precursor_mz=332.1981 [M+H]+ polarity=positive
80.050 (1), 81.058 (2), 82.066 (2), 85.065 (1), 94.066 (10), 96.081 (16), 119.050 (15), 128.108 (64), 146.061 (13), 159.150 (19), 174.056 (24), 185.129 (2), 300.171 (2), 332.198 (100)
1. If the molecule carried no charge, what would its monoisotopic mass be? 331.1896
2. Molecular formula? C18H25N3O3
3. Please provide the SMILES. COc1ccc2[nH]c(C(=O)N(C)CC3CC(OC)CN3C)cc2c1
4. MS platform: Bruker timsTOF Pro 2
5. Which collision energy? 20/40/60 eV combined
